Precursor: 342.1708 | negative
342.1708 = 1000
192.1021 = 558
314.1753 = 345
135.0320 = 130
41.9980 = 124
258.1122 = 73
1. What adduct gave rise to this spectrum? [M-H]-
2. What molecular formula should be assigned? C20H25NO4
3. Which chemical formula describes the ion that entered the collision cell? C20H24NO4-
4. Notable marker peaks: 41.9980 = cyanate
5. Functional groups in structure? ester; imide; benzene ring
6. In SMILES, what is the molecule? CCCCOC(=O)c1ccc(N2C(=O)C3CCC(C)CC3C2=O)cc1
7. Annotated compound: butyl 4-(5-methyl-1,3-dioxooctahydro-2H-isoindol-2-yl)benzoate
8. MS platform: Orbitrap ID-X
9. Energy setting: merged NCE 20/45/60
